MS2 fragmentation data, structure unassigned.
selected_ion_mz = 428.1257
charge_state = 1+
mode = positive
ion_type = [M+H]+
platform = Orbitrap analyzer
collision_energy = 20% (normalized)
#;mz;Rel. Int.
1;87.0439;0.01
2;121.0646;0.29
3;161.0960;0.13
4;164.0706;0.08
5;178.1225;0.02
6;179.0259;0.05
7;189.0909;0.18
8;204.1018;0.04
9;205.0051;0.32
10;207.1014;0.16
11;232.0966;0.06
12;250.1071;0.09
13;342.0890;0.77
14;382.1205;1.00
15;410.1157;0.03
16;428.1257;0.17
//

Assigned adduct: [M+H]+. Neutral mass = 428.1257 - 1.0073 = 427.1184 Da.
5 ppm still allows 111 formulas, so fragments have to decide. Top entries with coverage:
C22H22NO6P -0.1 ppm, 100%
C14H18FN9O4S -0.5 ppm, 100%
C23H22ClNO5 -0.5 ppm, 100%
C16H21F4N3O4S -1.1 ppm, 100%
C18H19F2N3O7 -1.6 ppm, 100%
On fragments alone C23H22ClNO5 and C22H22NO6P are a draw. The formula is C23H22ClNO5 (-0.5 ppm, RDBE 13).
Fragment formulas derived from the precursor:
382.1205 C22H21ClNO3+, loss of formic acid (or H2O + CO) (CH2O2)
342.0890 C19H17ClNO3+, loss of C4H6O2
205.0051 C11H6ClO2+, loss of C12H17NO3
189.0909 C12H13O2+, loss of C11H10ClNO3
121.0646 C8H9O+, loss of C15H14ClNO4
For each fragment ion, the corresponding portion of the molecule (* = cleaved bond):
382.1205 *C(C)(C)Oc1ccc(CCNC(=O)c2ccc(-c3ccc(Cl)cc3)o2)cc1
342.0890 *Oc1ccc(CCNC(=O)c2ccc(-c3ccc(Cl)cc3)o2)cc1
205.0051 *C(=O)c1ccc(-c2ccc(Cl)cc2)o1
189.0909 *CCc1ccc(OC(C)(C)C(*)=O)cc1
In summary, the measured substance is CC(C)(Oc1ccc(CCNC(=O)c2ccc(-c3ccc(Cl)cc3)o2)cc1)C(=O)O, of composition C23H22ClNO5.
